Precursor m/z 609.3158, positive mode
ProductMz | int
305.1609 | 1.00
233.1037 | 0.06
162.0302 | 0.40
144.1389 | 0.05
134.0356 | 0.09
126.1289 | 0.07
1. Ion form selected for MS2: [2M+H]+
2. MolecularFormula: C15H20N4O3
3. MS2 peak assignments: 305.1609 C15H21N4O3+; 233.1037 C11H13N4O2+; 162.0302 C7H4N3O2+; 134.0356 C6H4N3O+; 126.1289 C8H16N+
4. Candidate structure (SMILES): CCC1CN(C(=O)c2ccc3[nH]c(=O)[nH]c3n2)CC(CC)O1
5. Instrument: Bruker timsTOF Pro 2
6. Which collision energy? 20/40/60 eV combined
7. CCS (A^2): 255.8
